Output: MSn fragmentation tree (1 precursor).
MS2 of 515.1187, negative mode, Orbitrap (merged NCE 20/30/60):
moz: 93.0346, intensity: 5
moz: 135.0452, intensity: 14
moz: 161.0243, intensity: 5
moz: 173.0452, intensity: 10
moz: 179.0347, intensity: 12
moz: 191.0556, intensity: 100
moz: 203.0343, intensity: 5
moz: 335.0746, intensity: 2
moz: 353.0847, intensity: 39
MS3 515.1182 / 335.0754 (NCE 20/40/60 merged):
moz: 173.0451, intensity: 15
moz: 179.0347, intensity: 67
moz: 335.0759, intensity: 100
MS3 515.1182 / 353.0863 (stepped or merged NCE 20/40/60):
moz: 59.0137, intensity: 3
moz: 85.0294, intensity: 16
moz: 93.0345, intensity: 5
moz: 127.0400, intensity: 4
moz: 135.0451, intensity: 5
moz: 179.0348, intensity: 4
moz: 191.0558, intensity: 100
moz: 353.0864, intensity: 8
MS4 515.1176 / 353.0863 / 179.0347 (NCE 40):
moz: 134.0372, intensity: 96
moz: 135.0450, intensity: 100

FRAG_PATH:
C25H23O12-, minus C9H8O4 gives C16H15O8-
C25H23O12-, minus C9H6O3 gives C16H17O9-, minus C7H10O5 gives C9H7O4-
Anyone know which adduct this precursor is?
[M-H]-
Provide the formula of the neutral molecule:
C25H24O12
Structural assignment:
O=C(C=Cc1ccc(O)c(O)c1)OC1CC(OC(=O)C=Cc2ccc(O)c(O)c2)(C(=O)O)CC(O)C1O
Compound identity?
Cynarin
What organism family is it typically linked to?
Asteraceae
